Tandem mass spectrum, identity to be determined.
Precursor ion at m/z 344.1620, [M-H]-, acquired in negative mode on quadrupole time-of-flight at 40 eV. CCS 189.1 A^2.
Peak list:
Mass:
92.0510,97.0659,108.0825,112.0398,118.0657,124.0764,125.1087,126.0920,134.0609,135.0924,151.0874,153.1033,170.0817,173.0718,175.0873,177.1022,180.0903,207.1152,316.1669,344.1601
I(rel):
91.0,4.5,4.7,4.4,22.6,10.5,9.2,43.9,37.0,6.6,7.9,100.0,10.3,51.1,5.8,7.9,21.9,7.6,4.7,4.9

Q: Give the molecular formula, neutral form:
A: C18H23N3O4
Q: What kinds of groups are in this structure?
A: carboxylic acid; lactam; tertiary amine; benzene ring; piperazine
Q: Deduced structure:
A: O=C(O)CN1CCCCC(N2CCN(c3ccccc3)C(=O)C2)C1=O
